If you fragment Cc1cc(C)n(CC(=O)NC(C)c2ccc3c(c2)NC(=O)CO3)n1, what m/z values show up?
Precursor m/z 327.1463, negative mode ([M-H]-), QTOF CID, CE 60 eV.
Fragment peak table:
strong (>30%): 146.0609 [C9H8NO-] 144.0452 [C9H6NO-] 119.0505 [C8H7O-]
medium (5-30%): 174.0535
weak (<5%): 116.0514 [C8H6N-] 147.0560 [C8H7N2O-] 107.0628 [C6H7N2-]
Collision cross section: 178.9
